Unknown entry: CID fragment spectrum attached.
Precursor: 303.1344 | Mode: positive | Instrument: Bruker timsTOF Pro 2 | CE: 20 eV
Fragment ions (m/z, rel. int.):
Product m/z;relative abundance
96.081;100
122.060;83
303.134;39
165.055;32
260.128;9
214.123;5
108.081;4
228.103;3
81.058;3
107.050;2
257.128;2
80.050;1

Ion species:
[M+H]+
Precursor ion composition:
C16H19N2O4+
The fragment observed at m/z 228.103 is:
C14H14NO2+
The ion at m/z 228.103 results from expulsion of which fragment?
C2H5NO2
Which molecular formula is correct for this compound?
C16H18N2O4
Equivalents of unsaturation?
9
Structure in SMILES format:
O=C(NCc1cccc(OCC(=O)O)c1)c1ccc(C)n1C
